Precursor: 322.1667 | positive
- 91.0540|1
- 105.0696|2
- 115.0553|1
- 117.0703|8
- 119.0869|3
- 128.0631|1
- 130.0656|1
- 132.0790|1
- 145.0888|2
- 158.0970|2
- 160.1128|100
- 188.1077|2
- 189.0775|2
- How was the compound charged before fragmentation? [M+H]+
- Anyone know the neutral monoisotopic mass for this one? 321.1590
- Formulas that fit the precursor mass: C18H19N5O (+1.4 ppm), C14H24FNO6 (+2.0 ppm), C14H25ClFN3O2 (-7.8 ppm), C11H24N5O4P (+8.8 ppm), C15H29ClNO2P (-9.4 ppm); 28 CHNOPSFCl formulas within 10 ppm
- Anyone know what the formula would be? C18H19N5O
- What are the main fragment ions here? 160.1128 C11H14N+, 117.0703 C9H9+
- 2D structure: CC(C(=O)Nc1ccnc2ccnn12)N1CCc2ccccc2C1
- Structure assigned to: N-{pyrazolo[1,5-a]pyrimidin-7-yl}-2-(1,2,3,4-tetrahydroisoquinolin-2-yl)propanamide
- Instrument: Bruker timsTOF Pro 2
- Which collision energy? 40 eV
- Collision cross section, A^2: 179.9
